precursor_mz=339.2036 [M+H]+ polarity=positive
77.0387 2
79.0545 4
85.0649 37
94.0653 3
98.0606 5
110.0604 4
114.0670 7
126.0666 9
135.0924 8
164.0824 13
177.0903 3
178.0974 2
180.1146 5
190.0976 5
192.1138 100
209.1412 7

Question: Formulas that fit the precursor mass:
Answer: C16H26N4O4 (+2.7 ppm), C14H28F2N4OS (+3.4 ppm), C16H29ClF2N2O (+7.9 ppm); 27 CHNOPSFCl formulas within 10 ppm
Question: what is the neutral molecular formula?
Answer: C16H26N4O4
Question: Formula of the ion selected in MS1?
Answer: C16H27N4O4+
Question: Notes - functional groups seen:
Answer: amide; alcohol; methoxy
Question: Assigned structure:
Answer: c1(=O)n(C)nc(C2CC(O)C(CNC(=O)C3(OC)CCC3)C2)n1C
Question: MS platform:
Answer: Bruker timsTOF Pro 2
Question: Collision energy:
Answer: 40 eV
Question: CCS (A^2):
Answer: 180.2
